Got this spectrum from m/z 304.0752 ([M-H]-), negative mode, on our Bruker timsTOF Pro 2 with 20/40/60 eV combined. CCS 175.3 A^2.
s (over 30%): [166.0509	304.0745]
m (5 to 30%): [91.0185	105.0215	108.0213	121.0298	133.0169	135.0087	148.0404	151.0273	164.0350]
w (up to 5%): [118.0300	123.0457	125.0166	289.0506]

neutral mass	305.0819
fragments	166.0509 C8H8NO3-; 164.0350 C8H6NO3-; 151.0273 C7H5NO3-; 148.0404 C8H6NO2-; 135.0087 C7H3O3-; 133.0169 C7H3NO2-; 105.0215 C6H3NO-; 91.0185 C6H3O-
formula	C16H16ClNO3
rdbe	9
smiles	c1(O)cc(OC)ccc1C(=O)NCCc1ccc(Cl)cc1
